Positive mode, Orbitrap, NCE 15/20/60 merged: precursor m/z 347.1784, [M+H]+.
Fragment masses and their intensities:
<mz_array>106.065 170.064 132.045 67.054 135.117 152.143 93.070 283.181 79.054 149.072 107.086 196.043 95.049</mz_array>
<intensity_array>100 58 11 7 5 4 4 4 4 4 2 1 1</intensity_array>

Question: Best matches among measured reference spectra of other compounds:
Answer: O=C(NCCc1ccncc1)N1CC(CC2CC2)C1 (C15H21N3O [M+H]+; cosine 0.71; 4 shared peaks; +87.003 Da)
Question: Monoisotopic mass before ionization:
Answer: 346.1715
Question: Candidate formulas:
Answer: C19H26N2O2S (-1.1 ppm), C14H27ClN6S (+1.4 ppm), C13H29Cl2FN4O (+2.5 ppm); 27 CHNOPSFCl formulas within 5 ppm
Question: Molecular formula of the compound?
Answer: C19H26N2O2S
Question: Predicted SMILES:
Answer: C[S+]([O-])Cc1ccccc1NC(=O)NC1CC2CC1C1CCCC21
